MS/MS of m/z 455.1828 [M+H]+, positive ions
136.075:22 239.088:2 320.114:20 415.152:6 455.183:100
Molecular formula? C25H22N6O3. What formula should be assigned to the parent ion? C25H23N6O3+. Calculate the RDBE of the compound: 18. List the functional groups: amide, benzene ring, pyrrolidine, imidazole, pyrimidine, alkyne. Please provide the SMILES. CC#CC(=O)N1CCC(n2c(=O)n(-c3ccc(Oc4ccccc4)cc3)c3c(N)ncnc32)C1. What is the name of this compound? Tirabrutinib. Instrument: Orbitrap ID-X. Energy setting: NCE 20.
